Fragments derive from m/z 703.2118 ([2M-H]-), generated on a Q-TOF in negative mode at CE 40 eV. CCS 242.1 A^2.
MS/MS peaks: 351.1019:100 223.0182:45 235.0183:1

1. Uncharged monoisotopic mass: 352.1093
2. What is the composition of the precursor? C32H39N4O10S2-
3. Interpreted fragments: 351.1019 C16H19N2O5S-, 223.0182 C9H7N2O3S-
4. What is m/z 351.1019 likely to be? C16H19N2O5S-
5. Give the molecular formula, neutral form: C16H20N2O5S
6. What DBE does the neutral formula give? 8
7. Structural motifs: carboxylic acid; sulfonamide; benzene ring; pyridine
8. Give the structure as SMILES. C(=O)(O)C(CNS(=O)(=O)c1ccc2[nH]c(=O)ccc2c1)CC(C)C
